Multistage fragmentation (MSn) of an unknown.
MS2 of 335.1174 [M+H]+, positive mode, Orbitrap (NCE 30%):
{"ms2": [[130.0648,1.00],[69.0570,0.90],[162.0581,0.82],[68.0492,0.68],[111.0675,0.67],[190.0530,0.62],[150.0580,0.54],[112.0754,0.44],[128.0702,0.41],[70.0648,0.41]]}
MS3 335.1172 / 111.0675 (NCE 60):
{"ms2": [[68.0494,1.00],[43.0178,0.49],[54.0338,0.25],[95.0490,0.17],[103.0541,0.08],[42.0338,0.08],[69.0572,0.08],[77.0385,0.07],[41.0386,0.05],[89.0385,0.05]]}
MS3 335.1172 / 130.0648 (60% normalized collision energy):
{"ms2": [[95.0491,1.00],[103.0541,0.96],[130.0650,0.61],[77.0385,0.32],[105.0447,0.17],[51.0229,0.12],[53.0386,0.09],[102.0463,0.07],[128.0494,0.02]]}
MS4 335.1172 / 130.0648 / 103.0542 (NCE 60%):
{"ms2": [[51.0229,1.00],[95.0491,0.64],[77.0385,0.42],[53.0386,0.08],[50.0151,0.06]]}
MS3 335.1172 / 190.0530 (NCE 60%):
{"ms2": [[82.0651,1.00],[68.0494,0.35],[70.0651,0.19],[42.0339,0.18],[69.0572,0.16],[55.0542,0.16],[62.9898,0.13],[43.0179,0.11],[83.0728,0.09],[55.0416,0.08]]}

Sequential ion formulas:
C15H19N4O3S+, minus C9H10N3O2S gives C6H9NO+
C15H19N4O3S+, minus C8H7N3 gives C7H12NO3S+
Formula: C15H18N4O3S
Smiles: CS(=O)(=O)C1CCN(C(=O)Cn2cc(-c3ccccc3)nn2)C1
